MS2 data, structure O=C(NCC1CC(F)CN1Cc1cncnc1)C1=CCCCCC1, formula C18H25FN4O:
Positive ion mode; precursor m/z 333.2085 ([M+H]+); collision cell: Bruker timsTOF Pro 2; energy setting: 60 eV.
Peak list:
mz = { 65.039, 67.054, 77.039, 91.054, 93.045, 93.070, 95.086, 123.081 };
intensity = { 62, 514, 94, 98, 114, 257, 999, 57 };
